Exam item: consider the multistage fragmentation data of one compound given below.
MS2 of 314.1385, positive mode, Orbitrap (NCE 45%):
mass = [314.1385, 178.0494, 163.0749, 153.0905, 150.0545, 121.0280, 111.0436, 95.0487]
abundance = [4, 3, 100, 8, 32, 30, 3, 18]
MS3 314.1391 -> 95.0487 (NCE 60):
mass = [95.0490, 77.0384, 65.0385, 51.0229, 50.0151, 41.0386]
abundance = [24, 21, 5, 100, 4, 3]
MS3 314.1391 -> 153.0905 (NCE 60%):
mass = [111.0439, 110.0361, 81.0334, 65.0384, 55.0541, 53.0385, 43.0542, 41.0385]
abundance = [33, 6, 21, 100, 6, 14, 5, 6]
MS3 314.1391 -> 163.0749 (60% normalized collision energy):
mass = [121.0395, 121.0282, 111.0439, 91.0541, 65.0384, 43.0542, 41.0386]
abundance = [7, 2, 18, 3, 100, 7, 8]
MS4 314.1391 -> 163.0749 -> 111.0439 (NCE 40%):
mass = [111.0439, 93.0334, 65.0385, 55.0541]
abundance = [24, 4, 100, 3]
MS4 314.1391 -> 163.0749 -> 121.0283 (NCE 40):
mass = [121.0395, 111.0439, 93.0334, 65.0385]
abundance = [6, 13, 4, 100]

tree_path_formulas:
C18H20NO4+ -(C12H13NO3)-> C6H7O+
C18H20NO4+ -(C8H9NO2)-> C10H11O2+ -(C4H4)-> C6H7O2+
C18H20NO4+ -(C8H9NO2)-> C10H11O2+ -(C3H6)-> C7H5O2+
Adduct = [M+H]+
Formula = C18H19NO4
Smiles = CCCOc1cccc(C(=O)Nc2ccc3c(c2)OCCO3)c1
